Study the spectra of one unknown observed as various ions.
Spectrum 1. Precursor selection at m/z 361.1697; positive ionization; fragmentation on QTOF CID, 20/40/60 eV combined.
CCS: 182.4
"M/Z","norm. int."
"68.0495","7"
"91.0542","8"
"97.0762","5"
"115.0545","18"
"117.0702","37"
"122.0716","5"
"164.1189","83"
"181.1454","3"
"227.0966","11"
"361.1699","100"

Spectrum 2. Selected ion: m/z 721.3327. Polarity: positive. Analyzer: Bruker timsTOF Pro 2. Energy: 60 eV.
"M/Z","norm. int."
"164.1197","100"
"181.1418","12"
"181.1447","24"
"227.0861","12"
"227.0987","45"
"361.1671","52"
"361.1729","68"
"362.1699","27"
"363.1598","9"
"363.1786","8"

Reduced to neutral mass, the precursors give 360.1624 from 361.1697 as [M+H]+, 360.1627 from 721.3327 as [2M+H]+.
1. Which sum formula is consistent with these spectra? C18H24N4O2S
2. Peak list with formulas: from the [M+H]+ precursor, 227.0966 C9H15N4OS+; 164.1189 C9H14N3+; 117.0702 C9H9+; 115.0545 C9H7+; 91.0542 C7H7+
3. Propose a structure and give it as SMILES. CC(C)c1nc2n(n1)CCCC2NS(=O)(=O)C1Cc2ccccc2C1
